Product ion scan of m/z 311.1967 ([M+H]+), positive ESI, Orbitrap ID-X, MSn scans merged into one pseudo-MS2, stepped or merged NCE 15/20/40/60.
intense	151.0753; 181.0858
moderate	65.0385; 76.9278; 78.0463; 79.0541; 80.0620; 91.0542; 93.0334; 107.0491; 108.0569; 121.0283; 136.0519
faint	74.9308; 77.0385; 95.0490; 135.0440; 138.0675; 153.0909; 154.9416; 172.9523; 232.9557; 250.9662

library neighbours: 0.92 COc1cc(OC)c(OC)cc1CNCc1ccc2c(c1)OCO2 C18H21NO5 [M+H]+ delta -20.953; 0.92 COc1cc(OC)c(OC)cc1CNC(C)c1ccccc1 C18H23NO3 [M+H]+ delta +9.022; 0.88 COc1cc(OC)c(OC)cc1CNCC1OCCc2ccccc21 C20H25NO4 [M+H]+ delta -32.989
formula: C16H26N2O4
smiles: C1COCCN1CCNCc1cc(OC)c(OC)cc1OC
